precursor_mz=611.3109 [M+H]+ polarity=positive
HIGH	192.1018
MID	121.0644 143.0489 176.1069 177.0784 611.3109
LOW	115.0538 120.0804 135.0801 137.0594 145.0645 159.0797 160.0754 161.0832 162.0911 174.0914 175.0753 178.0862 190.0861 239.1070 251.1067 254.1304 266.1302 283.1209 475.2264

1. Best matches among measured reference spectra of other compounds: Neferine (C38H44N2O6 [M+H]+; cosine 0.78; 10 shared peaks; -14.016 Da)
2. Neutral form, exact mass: 610.3043
3. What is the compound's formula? C37H42N2O6
4. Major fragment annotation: 266.1302 C18H18O2+, 192.1018 C11H14NO2+, 177.0784 C10H11NO2+, 176.1069 C11H14NO+, 175.0753 C11H11O2+, 143.0489 C10H7O+, 135.0801 C9H11O+, 121.0644 C8H9O+
5. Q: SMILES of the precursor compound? COc1ccc(CC2c3cc(Oc4cc(CC5c6cc(O)c(OC)cc6CCN5C)ccc4O)c(OC)cc3CCN2C)cc1
6. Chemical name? Isoliensinine
7. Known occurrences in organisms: Nelumbo nucifera
8. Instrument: Orbitrap ID-X
9. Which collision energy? stepped or merged NCE 20/45/60
